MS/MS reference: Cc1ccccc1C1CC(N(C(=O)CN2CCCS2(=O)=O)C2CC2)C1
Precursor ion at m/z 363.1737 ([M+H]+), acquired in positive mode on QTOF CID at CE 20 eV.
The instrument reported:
HIGH (>30%): [134.0278; 145.1019]
MID (5-30%): [219.0801; 363.1742]
LOW (<5%): [136.0237; 191.0853; 202.1598; 335.1774]
